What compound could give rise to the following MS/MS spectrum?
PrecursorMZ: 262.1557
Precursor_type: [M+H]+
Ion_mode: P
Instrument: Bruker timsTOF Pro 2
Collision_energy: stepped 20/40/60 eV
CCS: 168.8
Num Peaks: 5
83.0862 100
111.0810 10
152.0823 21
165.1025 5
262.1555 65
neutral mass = 261.1477
fragments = 152.0823 C7H10N3O+, 83.0862 C6H11+
formula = C14H19N3O2
rdbe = 7
smiles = C(C)Cc1nc(-c2noc(C3CCCCC3)n2)co1
